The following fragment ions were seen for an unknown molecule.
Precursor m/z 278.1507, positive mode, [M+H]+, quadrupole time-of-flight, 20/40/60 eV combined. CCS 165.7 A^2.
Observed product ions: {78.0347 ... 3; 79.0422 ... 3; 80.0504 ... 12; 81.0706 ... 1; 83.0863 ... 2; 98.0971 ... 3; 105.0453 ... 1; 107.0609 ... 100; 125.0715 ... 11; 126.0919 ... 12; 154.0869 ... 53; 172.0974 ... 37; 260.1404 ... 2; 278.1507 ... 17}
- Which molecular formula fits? C14H19N3O3
- Molecular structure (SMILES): O=C(CC1CCCCNC1=O)Nc1cnccc1CO
